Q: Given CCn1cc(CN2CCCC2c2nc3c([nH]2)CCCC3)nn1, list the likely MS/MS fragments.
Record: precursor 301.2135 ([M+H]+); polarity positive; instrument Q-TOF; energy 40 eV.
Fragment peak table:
Moderate [5 to 30%] at m/z 82.0401,123.0921,163.1236,175.1239.
Major [over 30%] at m/z 110.0716,179.1298.
CCS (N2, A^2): 173.2
